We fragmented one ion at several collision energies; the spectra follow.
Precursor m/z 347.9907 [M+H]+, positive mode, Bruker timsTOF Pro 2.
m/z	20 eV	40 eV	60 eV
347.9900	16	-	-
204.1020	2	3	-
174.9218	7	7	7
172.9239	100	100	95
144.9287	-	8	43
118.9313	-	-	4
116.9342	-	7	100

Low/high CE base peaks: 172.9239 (C5H2BrO2+) / 116.9342 (C3H2Br+).
formula: C12H14BrNO4S
smiles: C=CCN(C(=O)c1coc(Br)c1)C1CCS(=O)(=O)C1
